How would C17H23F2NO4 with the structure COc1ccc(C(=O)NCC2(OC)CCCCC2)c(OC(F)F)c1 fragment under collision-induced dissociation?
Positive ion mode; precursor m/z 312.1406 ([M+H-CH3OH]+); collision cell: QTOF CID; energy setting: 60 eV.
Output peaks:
[151.0397,100%]|[110.0167,99%]|[153.0354,97%]|[95.0295,83%]|[77.0388,46%]
[95.0495,26%]|[95.0859,24%]|[67.0543,23%]
CCS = 169.5
